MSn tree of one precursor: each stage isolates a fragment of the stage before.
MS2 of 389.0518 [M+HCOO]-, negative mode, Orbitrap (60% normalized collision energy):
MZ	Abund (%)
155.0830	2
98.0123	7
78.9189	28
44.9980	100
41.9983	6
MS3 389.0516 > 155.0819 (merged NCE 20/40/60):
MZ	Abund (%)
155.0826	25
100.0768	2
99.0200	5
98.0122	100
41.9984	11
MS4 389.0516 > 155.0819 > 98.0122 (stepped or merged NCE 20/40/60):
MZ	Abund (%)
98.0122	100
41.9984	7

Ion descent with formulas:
C15H19BrFN2O4- -(C8H8BrFO2)-> C7H11N2O2- -(C4H9)-> C3H2N2O2-
Question: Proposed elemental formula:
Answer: C14H18BrFN2O2
Question: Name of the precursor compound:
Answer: 2-[1-(3-bromo-5-fluoro-2-methylphenyl)-N-(2-methylpropyl)formamido]acetamide
Question: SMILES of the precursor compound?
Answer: C(N)(=O)CN(CC(C)C)C(=O)c1cc(F)cc(Br)c1C
